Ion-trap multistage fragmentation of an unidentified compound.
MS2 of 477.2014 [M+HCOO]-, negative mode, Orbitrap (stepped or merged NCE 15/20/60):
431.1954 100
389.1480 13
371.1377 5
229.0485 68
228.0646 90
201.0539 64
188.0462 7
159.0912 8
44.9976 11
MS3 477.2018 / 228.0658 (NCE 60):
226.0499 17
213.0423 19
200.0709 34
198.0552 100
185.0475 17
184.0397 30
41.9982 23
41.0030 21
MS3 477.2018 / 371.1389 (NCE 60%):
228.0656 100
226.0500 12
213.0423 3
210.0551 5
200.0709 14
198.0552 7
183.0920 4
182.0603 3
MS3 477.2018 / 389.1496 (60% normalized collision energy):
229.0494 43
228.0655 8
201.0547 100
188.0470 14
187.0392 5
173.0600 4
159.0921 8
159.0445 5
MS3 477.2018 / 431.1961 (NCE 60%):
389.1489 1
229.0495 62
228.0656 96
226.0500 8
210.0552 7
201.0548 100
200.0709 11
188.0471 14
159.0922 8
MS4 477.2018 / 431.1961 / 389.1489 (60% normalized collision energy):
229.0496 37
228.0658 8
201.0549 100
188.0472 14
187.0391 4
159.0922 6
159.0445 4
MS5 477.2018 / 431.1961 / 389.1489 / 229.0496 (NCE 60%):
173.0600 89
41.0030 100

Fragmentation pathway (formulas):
C27H29N2O6-, minus C14H19NO3 gives C13H10NO3-
C27H29N2O6-, minus C4H10O3 gives C23H19N2O3-
C27H29N2O6-, minus C4H8O2 gives C23H21N2O4-
C27H29N2O6-, minus CH2O2 gives C26H27N2O4-, minus C3H6 gives C23H21N2O4-, minus C10H12N2 gives C13H9O4-
1. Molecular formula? C26H28N2O4
2. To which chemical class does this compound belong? Phenylpropanoids and polyketides / Coumarins and derivatives
3. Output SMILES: Cc1cc(=O)oc2cc(OC(C)C)c(CCC(=O)NCCc3c[nH]c4ccccc34)cc12
4. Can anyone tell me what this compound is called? N-[2-(1H-indol-3-yl)ethyl]-3-[4-methyl-2-oxo-7-(propan-2-yloxy)-2H-chromen-6-yl]propanamide
